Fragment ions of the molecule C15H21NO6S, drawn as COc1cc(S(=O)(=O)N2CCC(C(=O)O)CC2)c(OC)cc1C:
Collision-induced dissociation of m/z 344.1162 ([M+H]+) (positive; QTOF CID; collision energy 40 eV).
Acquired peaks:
Large (above 30% of base peak)	91.0544 [C7H7+] 123.0809 [C8H11O+] 121.0650 [C8H9O+] 139.0761 [C8H11O2+]
Medium (5-30%)	77.0387 [C6H5+] 167.0710 108.0573 [C7H8O+] 93.0702 [C7H9+] 151.0758 [C9H11O2+] 112.0762 [C6H10NO+] 106.0417 [C7H6O+] 84.0812 [C5H10N+]
Ion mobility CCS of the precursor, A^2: 174.9
